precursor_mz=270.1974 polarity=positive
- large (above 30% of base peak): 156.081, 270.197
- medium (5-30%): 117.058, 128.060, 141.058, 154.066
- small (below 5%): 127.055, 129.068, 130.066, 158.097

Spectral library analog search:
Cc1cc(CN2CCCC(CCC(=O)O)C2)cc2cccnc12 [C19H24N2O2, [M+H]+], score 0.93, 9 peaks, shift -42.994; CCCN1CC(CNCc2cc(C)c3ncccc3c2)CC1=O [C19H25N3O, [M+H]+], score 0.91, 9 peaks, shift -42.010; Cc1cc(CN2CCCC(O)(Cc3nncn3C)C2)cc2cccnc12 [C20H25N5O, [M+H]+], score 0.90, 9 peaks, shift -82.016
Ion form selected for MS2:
[M+H]+
Formulas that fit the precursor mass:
C17H23N3 (+3.4 ppm), C7H21F2N9 (+4.9 ppm), C11H25F2N3O2 (-5.1 ppm), C14H27N3S (-9.1 ppm); 6 CHNOPSFCl formulas within 10 ppm
Which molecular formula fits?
C17H23N3
Elemental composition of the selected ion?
C17H24N3+
Proposed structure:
c1c(CN2CC(C)C(CN)C2)cc(C)c2ncccc12
Which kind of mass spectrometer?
Bruker timsTOF Pro 2
Which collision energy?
20/40/60 eV combined
